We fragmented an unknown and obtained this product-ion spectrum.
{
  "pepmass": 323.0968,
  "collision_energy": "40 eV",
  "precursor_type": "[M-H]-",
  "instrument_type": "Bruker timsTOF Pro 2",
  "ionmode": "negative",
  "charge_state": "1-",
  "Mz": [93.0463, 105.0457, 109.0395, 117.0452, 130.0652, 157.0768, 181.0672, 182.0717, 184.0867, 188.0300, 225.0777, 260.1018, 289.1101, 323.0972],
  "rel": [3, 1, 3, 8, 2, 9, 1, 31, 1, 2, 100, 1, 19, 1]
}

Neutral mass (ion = [M-H]-): 323.0968 + 1.0073 = 324.1041 Da.
Within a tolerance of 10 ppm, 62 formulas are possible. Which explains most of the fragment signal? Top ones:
C9H20N6O3S2 +0.8 ppm, 94%
C17H16N4OS -1.3 ppm, 99%
C9H18ClFN8S -2.1 ppm, 99%
C14H17FN4O2S -4.8 ppm, 99%
Candidate C17H16N4OS preferred (-1.3 ppm, RDBE 12); candidates such as C9H18ClFN8S achieve the same coverage only with more heteroatom kinds.
Taking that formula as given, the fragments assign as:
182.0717 C11H8N3-, loss of C6H7NOS
157.0768 C10H9N2-, loss of C7H6N2OS
109.0395 C5H5N2O-, loss of C12H10N2S
Match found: C17H16N4OS / O=C(Nc1ncc(C2CC2)s1)c1cccn1Cc1ccncc1
